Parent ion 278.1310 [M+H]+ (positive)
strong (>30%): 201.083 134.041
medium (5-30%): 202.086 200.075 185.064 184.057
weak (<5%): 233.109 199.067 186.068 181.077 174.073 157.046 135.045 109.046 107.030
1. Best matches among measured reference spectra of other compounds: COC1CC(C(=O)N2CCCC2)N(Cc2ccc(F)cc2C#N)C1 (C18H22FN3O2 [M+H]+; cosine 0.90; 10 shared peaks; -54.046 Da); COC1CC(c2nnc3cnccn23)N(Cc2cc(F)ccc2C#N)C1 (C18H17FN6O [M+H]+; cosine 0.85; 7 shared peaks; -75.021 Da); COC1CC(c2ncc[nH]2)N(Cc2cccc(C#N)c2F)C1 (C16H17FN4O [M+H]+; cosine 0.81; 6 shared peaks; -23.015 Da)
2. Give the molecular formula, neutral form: C14H16FN3O2
3. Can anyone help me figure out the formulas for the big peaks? 201.083 C12H10FN2+, 200.075 C12H9FN2+, 185.064 C12H8FN+, 184.057 C12H7FN+, 134.041 C8H5FN+
4. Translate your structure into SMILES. c1cc(F)cc(CN2CC(OC)CC2C(N)=O)c1C#N
5. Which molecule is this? (2S,4S)-1-[(2-cyano-5-fluorophenyl)methyl]-4-methoxypyrrolidine-2-carboxamide
6. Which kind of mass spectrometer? Bruker timsTOF Pro 2
7. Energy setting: 40 eV
8. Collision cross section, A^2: 160.3
